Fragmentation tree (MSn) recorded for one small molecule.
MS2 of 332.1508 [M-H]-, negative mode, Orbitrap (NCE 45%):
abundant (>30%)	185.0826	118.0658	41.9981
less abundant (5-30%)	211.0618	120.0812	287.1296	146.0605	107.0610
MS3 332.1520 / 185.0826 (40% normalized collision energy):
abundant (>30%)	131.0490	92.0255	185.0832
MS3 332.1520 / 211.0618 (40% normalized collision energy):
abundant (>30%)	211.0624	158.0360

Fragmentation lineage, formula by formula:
C19H18N5O-, minus C9H9NO gives C10H9N4-
C19H18N5O-, minus C8H11N gives C11H7N4O-
1. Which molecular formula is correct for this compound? C19H19N5O
2. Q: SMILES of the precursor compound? Cc1cncc(CCC(=O)Nc2ccc(Nc3ncccn3)cc2)c1
